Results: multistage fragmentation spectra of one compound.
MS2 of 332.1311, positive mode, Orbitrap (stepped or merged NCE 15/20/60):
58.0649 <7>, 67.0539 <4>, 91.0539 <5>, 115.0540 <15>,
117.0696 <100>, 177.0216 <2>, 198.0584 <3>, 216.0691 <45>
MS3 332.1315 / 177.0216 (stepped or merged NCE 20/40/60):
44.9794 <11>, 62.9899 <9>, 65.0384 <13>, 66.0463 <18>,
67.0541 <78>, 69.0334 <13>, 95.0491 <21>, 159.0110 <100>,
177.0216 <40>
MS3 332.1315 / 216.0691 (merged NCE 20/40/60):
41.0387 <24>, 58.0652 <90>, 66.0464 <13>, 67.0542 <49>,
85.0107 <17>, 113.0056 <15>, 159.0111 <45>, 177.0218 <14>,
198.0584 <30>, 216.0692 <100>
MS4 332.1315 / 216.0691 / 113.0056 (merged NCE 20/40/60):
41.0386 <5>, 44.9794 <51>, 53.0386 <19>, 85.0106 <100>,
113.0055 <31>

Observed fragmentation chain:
C18H22NO3S+, minus C9H8 gives C9H14NO3S+, minus C4H9NO2 gives C5H5OS+
What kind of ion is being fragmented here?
[M+H]+
Write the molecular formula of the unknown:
C18H21NO3S
Structure, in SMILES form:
C=CCN(C(=O)CC1C=CS(=O)(=O)C1)C1CCc2ccccc21
